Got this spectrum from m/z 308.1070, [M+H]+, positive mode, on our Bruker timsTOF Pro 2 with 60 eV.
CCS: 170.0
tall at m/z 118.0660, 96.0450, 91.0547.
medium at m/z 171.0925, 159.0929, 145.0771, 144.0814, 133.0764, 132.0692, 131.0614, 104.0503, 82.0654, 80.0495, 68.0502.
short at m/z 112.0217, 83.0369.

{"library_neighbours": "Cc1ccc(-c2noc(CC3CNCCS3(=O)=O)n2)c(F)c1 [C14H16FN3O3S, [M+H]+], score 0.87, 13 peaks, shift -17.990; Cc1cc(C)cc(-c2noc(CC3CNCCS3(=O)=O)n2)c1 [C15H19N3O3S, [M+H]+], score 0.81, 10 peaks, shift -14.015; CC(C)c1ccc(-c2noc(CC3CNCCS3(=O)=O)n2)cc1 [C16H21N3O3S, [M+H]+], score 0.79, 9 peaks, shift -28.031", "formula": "C14H17N3O3S", "fragments": "159.0929 C10H11N2+, 145.0771 C9H9N2+, 133.0764 C8H9N2+, 132.0692 C8H8N2+, 131.0614 C8H7N2+, 91.0547 C7H7+, 82.0654 C5H8N+, 68.0502 C4H6N+", "smiles": "Cc1cccc(-c2noc(CC3CNCCS3(=O)=O)n2)c1"}
